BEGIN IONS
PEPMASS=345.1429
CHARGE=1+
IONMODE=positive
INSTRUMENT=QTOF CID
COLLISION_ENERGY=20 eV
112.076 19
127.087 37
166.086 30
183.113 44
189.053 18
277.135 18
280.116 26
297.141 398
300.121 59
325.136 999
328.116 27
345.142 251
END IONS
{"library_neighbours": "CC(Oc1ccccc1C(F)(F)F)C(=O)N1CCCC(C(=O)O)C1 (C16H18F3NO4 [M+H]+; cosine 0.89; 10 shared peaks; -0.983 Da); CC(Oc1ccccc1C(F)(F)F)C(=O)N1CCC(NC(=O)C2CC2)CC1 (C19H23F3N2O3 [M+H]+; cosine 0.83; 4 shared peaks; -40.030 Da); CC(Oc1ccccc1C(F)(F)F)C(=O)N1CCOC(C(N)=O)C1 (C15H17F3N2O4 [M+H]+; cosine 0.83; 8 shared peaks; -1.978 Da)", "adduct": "[M+H]+", "neutral_mass": "344.1348", "formula": "C16H19F3N2O3", "fragments": "325.136 C16H19F2N2O3+; 300.121 C15H17F3NO2+; 297.141 C15H19F2N2O2+", "neutral_losses": "FH (hydrogen fluoride) to 325.136; CH3NO (formamide (or NH3 + CO)) to 300.121", "rdbe": "7", "smiles": "CC(Oc1ccccc1C(F)(F)F)C(=O)N1CCC(C(N)=O)CC1"}
